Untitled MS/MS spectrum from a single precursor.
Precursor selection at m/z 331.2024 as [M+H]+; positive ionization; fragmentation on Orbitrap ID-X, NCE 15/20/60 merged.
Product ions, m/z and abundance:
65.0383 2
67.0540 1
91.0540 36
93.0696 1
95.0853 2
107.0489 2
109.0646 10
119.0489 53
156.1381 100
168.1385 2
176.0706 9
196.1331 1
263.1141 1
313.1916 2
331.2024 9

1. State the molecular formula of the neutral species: C19H26N2O3
2. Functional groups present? amide, benzene ring, pyrrolidine
3. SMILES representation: Cc1ccccc1C(=O)NCC(=O)N1CCC(C2CCOCC2)C1
